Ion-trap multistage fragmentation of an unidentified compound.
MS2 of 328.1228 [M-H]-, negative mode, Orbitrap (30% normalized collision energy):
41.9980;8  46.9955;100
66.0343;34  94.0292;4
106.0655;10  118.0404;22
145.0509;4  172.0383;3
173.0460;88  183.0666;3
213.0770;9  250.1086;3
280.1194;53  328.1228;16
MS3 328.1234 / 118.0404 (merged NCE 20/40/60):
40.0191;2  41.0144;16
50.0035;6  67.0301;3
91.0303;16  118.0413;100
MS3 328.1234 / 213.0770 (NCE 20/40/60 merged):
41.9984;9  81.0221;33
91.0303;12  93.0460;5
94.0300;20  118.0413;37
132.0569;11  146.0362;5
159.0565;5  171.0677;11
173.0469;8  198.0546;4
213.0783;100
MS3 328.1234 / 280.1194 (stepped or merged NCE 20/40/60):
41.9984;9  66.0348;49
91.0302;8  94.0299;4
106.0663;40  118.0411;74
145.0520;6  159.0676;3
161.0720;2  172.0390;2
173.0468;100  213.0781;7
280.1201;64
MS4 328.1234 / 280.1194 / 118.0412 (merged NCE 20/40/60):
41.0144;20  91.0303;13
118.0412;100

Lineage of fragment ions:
C16H18N5OS-, minus C10H14N2OS gives C6H4N3-
C16H18N5OS-, minus C5H9NS gives C11H9N4O-
C16H18N5OS-, minus CH4S gives C15H14N5O-, minus C9H10N2O gives C6H4N3-
1. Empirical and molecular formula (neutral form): C16H19N5OS
2. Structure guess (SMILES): CSCCC(C(=O)NCc1nnc2ccccn12)n1cccc1
3. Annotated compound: 4-(methylsulfanyl)-2-(1H-pyrrol-1-yl)-N-([1,2,4]triazolo[4,3-a]pyridin-3-ylmethyl)butanamide
